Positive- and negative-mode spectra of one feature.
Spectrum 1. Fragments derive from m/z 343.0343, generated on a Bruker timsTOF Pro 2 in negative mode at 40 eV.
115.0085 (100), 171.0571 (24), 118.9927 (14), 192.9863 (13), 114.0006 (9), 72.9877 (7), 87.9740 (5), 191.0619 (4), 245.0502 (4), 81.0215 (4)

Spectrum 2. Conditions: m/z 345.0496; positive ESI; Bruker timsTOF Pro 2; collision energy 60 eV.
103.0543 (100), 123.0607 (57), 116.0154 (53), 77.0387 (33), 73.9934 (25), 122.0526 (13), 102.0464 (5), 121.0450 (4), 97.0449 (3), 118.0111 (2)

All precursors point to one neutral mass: 344.0416 from 343.0343 as [M-H]-, 344.0423 from 345.0496 as [M+H]+.
Q: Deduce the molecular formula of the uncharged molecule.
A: C12H13FN4O3S2
Q: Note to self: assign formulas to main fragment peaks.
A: from the [M-H]- precursor, 245.0502 C11H9N4OS-, 192.9863 C3H5N4O2S2-, 115.0085 C2H3N4S-
Q: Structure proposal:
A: CC(C(=O)Nc1nnc(NS(C)(=O)=O)s1)c1ccccc1F
